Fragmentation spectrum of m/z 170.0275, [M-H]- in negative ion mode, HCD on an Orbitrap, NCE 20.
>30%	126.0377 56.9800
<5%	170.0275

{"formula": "C7H9NO2S", "fragments": "126.0377 C6H8NS-", "smiles": "CC(C)c1ncc(C(=O)O)s1"}
